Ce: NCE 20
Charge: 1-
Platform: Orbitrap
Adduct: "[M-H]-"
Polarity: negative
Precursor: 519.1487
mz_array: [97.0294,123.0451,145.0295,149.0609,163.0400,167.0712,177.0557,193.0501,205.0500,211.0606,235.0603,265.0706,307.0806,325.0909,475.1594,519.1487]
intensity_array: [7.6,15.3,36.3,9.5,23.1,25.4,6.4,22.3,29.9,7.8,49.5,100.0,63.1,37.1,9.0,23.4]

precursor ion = C25H27O12-
formula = C25H28O12
class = Cinnamic acids and derivatives / Hydroxycinnamic acids and derivatives
groups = carboxylic acid, ester, phenol, alcohol, glycoside, benzene ring
smiles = C=C1C(O)CC2C(C(=O)O)=COC(OC3OC(COC(=O)C=Cc4ccc(O)cc4)C(O)C(O)C3O)C12
